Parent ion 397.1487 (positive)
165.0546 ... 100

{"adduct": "[M+H]+", "candidate_formulas": "C17H27Cl2F5 (+1.1 ppm), C18H19F3N4O3 (+1.3 ppm), C24H20N4S (+1.4 ppm), C15H21ClN8O3 (-2.8 ppm); 70 CHNOPSFCl formulas within 5 ppm", "formula": "C18H19F3N4O3", "smiles": "COc1cccc(C(=O)N2CCN(c3ccc(C(F)(F)F)nn3)CC2)c1OC", "instrument": "Orbitrap ID-X", "collision_energy": "30% (normalized)"}
